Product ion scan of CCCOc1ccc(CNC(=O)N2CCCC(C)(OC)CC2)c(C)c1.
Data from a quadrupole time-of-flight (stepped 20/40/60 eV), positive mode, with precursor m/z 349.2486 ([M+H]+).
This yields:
(77.0391,5) = C6H5+;(91.0546,4) = C7H7+;(95.0860,11) = C7H11+;(96.0823,6) = C6H10N+;(102.0553,13);(110.0969,7) = C7H12N+;(112.1129,5) = C7H14N+;(121.0656,100) = C8H9O+;(138.0922,46) = C8H12NO+;(163.1127,69) = C11H15O+;(167.1188,49) = C9H15N2O+;(170.1185,49) = C9H16NO2+;(199.1451,6) = C10H19N2O2+;(317.2226,3) = C19H29N2O2+.
CCS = 191.3
